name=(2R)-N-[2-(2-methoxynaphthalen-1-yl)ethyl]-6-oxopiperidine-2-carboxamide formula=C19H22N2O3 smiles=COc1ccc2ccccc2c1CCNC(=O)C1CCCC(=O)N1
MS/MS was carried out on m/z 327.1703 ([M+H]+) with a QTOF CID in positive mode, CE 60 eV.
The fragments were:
High (30-100%): [141.070 [C11H9+] / 152.063 [C12H8+] / 153.071 [C12H9+] / 154.078 [C12H10+] / 155.086 [C12H11+] / 169.066 [C12H9O+] / 170.073 [C12H10O+]]
Mid (5-30%): [98.061 [C5H8NO+] / 115.055 [C9H7+] / 127.055 [C10H7+] / 128.063 [C10H8+] / 129.071 [C10H9+] / 142.078 [C11H10+] / 151.055 [C12H7+] / 155.051 [C11H7O+] / 185.098 [C13H13O+]]
Low (0-5%): [77.040 [C6H5+] / 156.059 [C11H8O+]]
Collision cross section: 169.7
